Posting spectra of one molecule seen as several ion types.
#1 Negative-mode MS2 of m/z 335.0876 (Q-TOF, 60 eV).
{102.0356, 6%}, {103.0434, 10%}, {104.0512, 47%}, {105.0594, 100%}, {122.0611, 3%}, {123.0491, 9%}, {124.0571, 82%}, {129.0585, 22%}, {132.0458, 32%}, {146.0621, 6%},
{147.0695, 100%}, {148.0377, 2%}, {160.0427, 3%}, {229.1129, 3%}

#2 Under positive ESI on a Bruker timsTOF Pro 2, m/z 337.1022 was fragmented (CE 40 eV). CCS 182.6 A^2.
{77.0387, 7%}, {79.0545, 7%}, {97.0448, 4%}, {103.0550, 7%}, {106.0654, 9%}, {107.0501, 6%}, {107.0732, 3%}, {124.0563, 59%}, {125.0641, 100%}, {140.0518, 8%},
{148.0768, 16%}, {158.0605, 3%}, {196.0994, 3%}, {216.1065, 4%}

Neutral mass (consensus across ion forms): 336.0949 from 335.0876 as [M-H]-, 336.0949 from 337.1022 as [M+H]+
Write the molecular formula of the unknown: C16H17FN2O3S
Major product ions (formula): from the [M+H]+ precursor, 124.0563 C7H7FN+; 107.0732 C7H9N+; 106.0654 C7H8N+; 97.0448 C6H6F+; 77.0387 C6H5+
Please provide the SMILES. Cc1ccc(NS(=O)(=O)c2ccc(C)c(NC(C)=O)c2)cc1F
